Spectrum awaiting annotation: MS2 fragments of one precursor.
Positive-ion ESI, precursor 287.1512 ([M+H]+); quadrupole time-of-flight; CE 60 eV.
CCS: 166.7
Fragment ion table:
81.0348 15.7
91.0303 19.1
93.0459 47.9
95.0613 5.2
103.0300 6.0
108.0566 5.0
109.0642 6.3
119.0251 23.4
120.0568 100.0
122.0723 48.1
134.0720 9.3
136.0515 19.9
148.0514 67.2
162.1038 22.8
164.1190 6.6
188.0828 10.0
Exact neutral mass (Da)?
286.1430
Elemental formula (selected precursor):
C15H19N4O2+
Neutral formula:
C15H18N4O2
Rings/DBs:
9
Can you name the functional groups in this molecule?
urea; pyridine; pyrrolidine; furan
Proposed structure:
O=C(NCc1ccoc1)Nc1cccnc1N1CCCC1
